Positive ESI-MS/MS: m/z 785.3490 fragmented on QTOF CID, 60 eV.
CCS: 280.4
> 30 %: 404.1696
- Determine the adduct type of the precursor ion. [2M+Na]+
- Exact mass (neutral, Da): 381.1801
- Candidate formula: C20H23N5O3
